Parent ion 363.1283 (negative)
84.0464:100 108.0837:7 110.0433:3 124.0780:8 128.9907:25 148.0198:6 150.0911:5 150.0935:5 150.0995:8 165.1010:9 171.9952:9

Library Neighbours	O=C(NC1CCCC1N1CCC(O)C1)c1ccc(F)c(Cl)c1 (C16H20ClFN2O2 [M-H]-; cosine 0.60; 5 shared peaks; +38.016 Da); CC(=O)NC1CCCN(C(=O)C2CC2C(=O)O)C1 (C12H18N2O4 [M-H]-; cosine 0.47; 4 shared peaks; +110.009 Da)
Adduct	[M-H]-
Neutral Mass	364.1354
Candidate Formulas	C19H22ClFN2O2 (+0.5 ppm), C10H18F2N10OS (+0.5 ppm), C14H27F3O3S2 (+0.6 ppm), C15H20F4N4S (+3.0 ppm), C17H18F6N2 (-5.1 ppm); 98 CHNOPSFCl formulas within 10 ppm
Formula	C19H22ClFN2O2
Smiles	O=C(NCC1CC2(CCC2)CN1C(=O)C1CC1)c1ccc(F)c(Cl)c1
Instrument	Bruker timsTOF Pro 2
Collision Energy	60 eV
Ccs	192.5
